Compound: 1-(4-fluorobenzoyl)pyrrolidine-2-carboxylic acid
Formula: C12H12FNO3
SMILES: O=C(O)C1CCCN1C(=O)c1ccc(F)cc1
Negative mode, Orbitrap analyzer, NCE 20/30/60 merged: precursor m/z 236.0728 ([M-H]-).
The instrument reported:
40.019 7 C2H2N-
41.998 3 CNO-
43.019 3 C2H3O-
93.034 2
95.030 63 C6H4F-
96.045 20 C5H6NO-
103.019 15 C7H3O-
123.025 32 C7H4FO-
136.056 3 C8H7FN-
137.040 3 C8H6FO-
162.036 27 C9H5FNO-
162.072 4 C10H9FN-
164.051 66
174.072 3 C11H9FN-
190.067 39 C11H9FNO-
192.082 84 C11H11FNO-
236.072 100 C12H11FNO3-
